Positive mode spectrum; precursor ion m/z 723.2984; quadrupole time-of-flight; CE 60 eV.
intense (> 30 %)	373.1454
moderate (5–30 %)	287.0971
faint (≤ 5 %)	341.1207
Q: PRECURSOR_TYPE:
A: [2M+Na]+
Q: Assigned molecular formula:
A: C17H20F2N4O2
Q: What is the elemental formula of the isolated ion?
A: C34H40F4N8NaO4+
